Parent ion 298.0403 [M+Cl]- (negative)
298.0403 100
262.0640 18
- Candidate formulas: C13H14NO3P (-0.9 ppm), C5H16ClFN5O2P (-2.0 ppm), C6H16Cl2FN5O (-2.6 ppm), C9H11F2N3O4 (-3.3 ppm); 14 CHNOPSFCl formulas within 5 ppm
- MolecularFormula: C9H11F2N3O4
- SMILES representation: Nc1ccn(C2OC(CO)C(O)C2(F)F)c(=O)n1
- Common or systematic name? gemcitabine
- Family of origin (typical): Trichocomaceae
- Instrument: Orbitrap ID-X
- Collision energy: stepped or merged NCE 15/20/60
